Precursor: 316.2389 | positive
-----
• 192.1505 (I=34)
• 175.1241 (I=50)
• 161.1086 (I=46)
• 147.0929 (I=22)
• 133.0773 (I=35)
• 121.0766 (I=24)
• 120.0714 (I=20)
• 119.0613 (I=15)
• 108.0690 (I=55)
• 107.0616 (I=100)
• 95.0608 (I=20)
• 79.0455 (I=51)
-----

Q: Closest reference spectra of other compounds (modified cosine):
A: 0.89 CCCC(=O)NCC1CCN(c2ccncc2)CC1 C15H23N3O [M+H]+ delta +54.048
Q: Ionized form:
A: [M+H]+
Q: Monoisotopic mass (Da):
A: 315.2311
Q: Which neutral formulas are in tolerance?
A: C19H29N3O (+1.8 ppm), C16H30FN3O2 (-1.8 ppm), C14H29F4N3 (+5.9 ppm), C12H26FN9 (+6.7 ppm); 8 CHNOPSFCl formulas within 10 ppm
Q: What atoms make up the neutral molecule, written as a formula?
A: C19H29N3O
Q: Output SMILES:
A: O=C(CCC1CCCC1)NCC1CCN(c2ccncc2)CC1
Q: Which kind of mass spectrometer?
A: Bruker timsTOF Pro 2
Q: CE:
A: 60 eV
Q: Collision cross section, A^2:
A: 188.6
